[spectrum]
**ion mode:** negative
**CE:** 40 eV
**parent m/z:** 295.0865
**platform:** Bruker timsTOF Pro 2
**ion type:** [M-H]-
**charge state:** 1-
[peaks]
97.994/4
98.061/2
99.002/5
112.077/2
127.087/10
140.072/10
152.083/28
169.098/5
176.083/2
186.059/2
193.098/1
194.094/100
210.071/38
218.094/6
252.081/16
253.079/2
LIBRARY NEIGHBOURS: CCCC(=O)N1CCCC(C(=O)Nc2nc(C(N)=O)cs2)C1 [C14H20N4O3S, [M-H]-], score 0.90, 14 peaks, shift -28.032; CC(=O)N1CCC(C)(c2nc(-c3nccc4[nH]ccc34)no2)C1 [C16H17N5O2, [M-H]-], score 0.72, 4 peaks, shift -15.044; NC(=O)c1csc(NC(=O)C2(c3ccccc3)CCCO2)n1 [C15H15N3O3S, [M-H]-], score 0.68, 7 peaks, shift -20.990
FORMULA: C12H16N4O3S
SMILES: CC(=O)N1CCC(C)(C(=O)Nc2nc(C(N)=O)cs2)C1
